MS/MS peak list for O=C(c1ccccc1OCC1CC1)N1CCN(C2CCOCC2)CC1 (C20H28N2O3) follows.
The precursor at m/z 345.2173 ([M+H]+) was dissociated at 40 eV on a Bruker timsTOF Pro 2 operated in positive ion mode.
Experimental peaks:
strong (>30%): 171.150 [C9H19N2O+] 121.029 [C7H5O2+]
medium (5-30%): 133.029 [C8H5O2+] 147.081 [C10H11O+] 91.055 [C7H7+] 99.093 [C5H11N2+] 87.093 [C4H11N2+] 175.076 [C11H11O2+]
Ion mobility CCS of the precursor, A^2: 181.1
